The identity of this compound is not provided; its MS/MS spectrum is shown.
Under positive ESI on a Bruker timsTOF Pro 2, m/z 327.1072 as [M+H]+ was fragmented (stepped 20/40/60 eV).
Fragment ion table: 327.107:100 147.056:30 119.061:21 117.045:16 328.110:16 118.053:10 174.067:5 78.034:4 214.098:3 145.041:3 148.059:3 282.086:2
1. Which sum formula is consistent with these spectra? C14H13F3N4O2
2. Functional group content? amide, pyridine, pyrrolidine, imidazole, trifluoromethyl
3. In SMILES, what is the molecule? NC(=O)C1CN(C(=O)c2ccc3nccn3c2)CC1C(F)(F)F
